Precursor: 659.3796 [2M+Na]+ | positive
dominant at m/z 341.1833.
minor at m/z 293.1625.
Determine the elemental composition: C18H26N2O3. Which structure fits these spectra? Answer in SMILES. c1cccc(C(=O)N2CCCC2CO)c1NCCC1CCCO1. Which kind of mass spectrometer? Bruker timsTOF Pro 2. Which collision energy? stepped 20/40/60 eV. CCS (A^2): 244.6.
